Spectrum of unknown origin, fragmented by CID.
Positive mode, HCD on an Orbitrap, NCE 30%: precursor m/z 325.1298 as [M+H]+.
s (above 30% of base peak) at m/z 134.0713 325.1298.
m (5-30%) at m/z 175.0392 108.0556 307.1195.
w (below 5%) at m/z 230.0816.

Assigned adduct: [M+H]+. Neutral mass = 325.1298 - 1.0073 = 324.1225 Da.
26 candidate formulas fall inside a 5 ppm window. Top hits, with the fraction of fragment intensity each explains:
C17H16N4O3 +0.9 ppm, 100%
C10H16N10OS -1.2 ppm, 100%
C12H19F3N4OS -2.0 ppm, 100%
C14H17FN4O4 -2.7 ppm, 100%
Tied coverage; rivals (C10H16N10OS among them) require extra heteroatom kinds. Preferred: C17H16N4O3, +0.9 ppm, RDBE 12.
MS2 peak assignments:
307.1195 C17H15N4O2+, loss of water (H2O)
175.0392 C10H7O3+, loss of C7H10N4
134.0713 C7H8N3+, loss of C10H9NO3
108.0556 C5H6N3+, loss of C12H11NO3
Assign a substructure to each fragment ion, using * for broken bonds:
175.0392 *C(=O)c1cc2cccc(OC)c2o1
134.0713 *C1CN(c2cnccn2)C1
What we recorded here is 7-methoxy-N-[1-(pyrazin-2-yl)azetidin-3-yl]-1-benzofuran-2-carboxamide, with formula C17H16N4O3 and SMILES COc1cccc2cc(C(=O)NC3CN(c4cnccn4)C3)oc12.
